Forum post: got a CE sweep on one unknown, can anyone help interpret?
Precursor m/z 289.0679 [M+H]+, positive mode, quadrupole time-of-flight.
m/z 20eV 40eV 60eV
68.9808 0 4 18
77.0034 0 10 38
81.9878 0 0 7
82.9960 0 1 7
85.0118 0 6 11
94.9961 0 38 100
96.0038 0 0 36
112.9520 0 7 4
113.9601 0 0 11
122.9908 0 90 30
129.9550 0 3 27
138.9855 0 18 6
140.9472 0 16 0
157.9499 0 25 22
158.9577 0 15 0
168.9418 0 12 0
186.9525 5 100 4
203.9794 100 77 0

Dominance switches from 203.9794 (C6H6NO3S2+) to 94.9961 (C5H3S+) across the collision energy range.
1. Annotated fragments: 203.9794 C6H6NO3S2+, 186.9525 C6H3O3S2+, 168.9418 C6HO2S2+, 158.9577 C5H3O2S2+, 157.9499 C5H2O2S2+, 140.9472 C5HOS2+, 129.9550 C4H2OS2+, 122.9908 C6H3OS+
2. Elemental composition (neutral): C11H16N2O3S2
3. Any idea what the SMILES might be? CCN(C(=O)c1sc(S(N)(=O)=O)cc1C)C1CC1
